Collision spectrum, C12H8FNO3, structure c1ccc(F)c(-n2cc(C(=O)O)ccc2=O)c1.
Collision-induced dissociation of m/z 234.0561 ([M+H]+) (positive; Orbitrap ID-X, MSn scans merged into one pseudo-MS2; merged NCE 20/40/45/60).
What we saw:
|mz|Intensity|
|---:|---:|
|234.0558|999|
|140.0342|436|
|188.0505|224|
|186.0548|175|
|140.0493|143|
|206.0610|109|
|78.0337|97|
|51.0228|71|
|122.0399|70|
|133.0447|63|
|141.0572|56|
|75.0228|54|
